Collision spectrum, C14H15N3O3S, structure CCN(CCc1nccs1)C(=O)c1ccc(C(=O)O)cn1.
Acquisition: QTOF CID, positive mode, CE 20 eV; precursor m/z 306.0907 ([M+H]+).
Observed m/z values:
[112.022,999] [C5H6NS+]
[149.035,21] [C7H5N2O2+]
[150.019,62] [C7H4NO3+]
[177.066,98] [C9H9N2O2+]
[195.077,453] [C9H11N2O3+]
[207.077,26] [C10H11N2O3+]
[249.034,101]
[306.091,135] [C14H16N3O3S+]
Ion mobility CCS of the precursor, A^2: 170.1
